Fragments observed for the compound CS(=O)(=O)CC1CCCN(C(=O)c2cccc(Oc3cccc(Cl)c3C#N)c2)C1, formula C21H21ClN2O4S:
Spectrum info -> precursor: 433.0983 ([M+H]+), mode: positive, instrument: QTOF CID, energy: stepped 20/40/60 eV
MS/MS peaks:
164.0498,5% C12H6N+|173.0158,2% C11H6Cl+|193.0527,31%|200.0264,6% C12H7ClN+|228.0214,7% C13H7ClNO+|256.0169,100% C14H7ClNO2+|433.0992,42% C21H22ClN2O4S+
